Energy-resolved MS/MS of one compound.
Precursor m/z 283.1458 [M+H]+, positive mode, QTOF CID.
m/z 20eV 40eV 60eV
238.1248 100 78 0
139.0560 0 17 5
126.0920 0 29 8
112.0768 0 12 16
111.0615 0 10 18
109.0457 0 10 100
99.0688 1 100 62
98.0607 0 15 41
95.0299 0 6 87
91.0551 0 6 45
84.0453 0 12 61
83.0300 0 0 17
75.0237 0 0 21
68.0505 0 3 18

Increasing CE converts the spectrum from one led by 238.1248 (C13H17FNO2+) to one led by 109.0457 (C7H6F+).
Fragments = 238.1248 C13H17FNO2+; 139.0560 C8H8FO+; 126.0920 C7H12NO+; 112.0768 C6H10NO+; 111.0615 C7H8F+; 109.0457 C7H6F+; 99.0688 C5H9NO+; 98.0607 C5H8NO+
Formula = C14H19FN2O3
Smiles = CC1OCCN(CCOc2ccc(F)cc2)C1C(N)=O
